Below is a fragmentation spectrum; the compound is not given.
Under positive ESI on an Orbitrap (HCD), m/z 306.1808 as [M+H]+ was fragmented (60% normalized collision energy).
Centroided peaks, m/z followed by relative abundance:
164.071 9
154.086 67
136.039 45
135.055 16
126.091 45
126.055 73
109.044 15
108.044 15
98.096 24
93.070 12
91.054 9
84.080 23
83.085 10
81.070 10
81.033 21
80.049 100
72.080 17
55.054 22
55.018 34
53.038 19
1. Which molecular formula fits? C16H23N3O3
2. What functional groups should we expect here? amide, lactam, pyridine
3. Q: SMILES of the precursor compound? C(C)Oc1cccc(CC(=O)NC2CCC(=O)NC2(C)C)n1
